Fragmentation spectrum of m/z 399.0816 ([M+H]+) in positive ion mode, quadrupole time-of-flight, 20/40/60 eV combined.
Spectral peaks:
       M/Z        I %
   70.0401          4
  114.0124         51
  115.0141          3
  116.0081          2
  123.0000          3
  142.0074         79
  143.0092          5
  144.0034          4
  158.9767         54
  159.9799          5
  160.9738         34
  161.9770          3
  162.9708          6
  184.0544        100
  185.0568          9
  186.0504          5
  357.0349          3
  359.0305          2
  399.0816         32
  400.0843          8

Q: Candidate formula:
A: C17H20Cl2N4OS
Q: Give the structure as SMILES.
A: CC(C)n1cnnc1SCC(=O)N(Cc1ccc(Cl)c(Cl)c1)C1CC1
